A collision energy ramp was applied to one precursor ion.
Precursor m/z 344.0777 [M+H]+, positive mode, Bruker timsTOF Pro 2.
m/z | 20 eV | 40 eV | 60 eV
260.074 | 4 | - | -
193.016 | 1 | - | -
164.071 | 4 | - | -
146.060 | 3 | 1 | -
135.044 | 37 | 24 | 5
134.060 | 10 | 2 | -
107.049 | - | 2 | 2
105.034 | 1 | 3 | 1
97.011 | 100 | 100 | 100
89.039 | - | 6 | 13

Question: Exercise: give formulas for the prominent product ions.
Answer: 135.044 C8H7O2+, 97.011 C5H5S+, 89.039 C7H5+
Question: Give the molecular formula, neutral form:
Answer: C18H17NO2S2
Question: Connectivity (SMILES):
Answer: O=C(c1cccc(CO)c1)N(Cc1cccs1)Cc1cccs1
